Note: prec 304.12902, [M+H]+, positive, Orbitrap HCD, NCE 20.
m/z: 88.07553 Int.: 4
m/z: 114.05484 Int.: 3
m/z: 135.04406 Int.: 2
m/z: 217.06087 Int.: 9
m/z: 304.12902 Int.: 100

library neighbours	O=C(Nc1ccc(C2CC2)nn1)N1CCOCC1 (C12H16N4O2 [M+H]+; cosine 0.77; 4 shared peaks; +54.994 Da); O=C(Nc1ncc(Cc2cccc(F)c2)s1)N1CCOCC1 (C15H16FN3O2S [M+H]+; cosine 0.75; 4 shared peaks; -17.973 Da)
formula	C15H17N3O4
fragments	217.06087 C11H9N2O3+; 114.05484 C5H8NO2+; 88.07553 C4H10NO+
rdbe	9
smiles	COc1ccc(-c2nnc(CC(=O)N3CCOCC3)o2)cc1
name	2-[5-(4-METHOXYPHENYL)-1,3,4-OXADIAZOL-2-YL]-1-(MORPHOLIN-4-YL)ETHAN-1-ONE
